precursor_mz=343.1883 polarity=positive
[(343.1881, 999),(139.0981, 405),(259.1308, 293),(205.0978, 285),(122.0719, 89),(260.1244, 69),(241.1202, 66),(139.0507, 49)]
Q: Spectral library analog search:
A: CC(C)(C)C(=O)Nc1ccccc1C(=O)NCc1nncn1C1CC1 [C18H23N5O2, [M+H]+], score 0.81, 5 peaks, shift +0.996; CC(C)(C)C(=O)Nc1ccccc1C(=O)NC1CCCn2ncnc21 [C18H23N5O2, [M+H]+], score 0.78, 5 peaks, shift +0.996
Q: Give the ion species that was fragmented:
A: [M+H]+
Q: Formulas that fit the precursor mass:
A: C15H31ClO6 (+0.3 ppm), C17H22N6O2 (+1.8 ppm), C13H27FN2O7 (+2.3 ppm), C19H31ClOS (+7.6 ppm); 46 CHNOPSFCl formulas within 10 ppm
Q: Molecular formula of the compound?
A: C17H22N6O2
Q: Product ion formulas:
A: 259.1308 C12H15N6O+, 241.1202 C12H13N6+, 205.0978 C11H13N2O2+, 139.0981 C6H11N4+, 122.0719 C6H8N3+
Q: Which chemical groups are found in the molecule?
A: amide, pyridine
Q: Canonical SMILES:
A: c12ncnn1CCCC2NC(=O)c1cnccc1NC(=O)C(C)(C)C
Q: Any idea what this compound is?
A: 4-(2,2-dimethylpropanamido)-N-{5H,6H,7H,8H-[1,2,4]triazolo[1,5-a]pyridin-8-yl}pyridine-3-carboxamide
Q: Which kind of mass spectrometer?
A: Bruker timsTOF Pro 2
Q: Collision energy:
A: 20 eV
Q: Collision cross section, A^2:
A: 190.0
